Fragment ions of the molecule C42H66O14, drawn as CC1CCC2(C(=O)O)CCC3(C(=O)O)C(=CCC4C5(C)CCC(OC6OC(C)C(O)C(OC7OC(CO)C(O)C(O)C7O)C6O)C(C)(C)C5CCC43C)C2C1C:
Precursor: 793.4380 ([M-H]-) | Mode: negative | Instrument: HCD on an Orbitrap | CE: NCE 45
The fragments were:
59.013 (43) | 71.013 (100) | 73.029 (50) | 85.029 (54) | 101.024 (88) | 113.024 (70) | 161.045 (29) | 441.336 (35) | 587.394 (37)
